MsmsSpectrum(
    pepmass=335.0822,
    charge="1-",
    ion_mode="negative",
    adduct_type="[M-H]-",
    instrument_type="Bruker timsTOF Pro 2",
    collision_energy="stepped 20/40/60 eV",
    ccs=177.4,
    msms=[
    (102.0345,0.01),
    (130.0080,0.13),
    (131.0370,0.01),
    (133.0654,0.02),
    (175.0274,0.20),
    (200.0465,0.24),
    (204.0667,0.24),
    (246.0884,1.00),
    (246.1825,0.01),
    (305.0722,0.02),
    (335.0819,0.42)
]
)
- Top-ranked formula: C14H16N4O4S
- Library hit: 2-[(2-ethoxyphenyl)formamido]-N-[5-(hydroxymethyl)-1,3,4-thiadiazol-2-yl]acetamide
- What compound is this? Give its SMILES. CCOc1ccccc1C(=O)NCC(=O)Nc1nnc(CO)s1
